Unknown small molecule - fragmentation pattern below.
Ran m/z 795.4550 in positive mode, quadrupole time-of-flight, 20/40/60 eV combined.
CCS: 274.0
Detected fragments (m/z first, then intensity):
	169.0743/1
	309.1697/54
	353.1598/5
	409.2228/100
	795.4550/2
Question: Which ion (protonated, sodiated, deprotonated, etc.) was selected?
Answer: [2M+Na]+
Question: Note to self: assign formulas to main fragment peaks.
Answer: 353.1598 C19H21N4O3+
Question: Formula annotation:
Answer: C21H30N4O3
Question: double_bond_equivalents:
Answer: 9
Question: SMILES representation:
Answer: CN(Cc1ccc(C#N)cc1)C(=O)NCC1CCCCN1C(=O)OC(C)(C)C
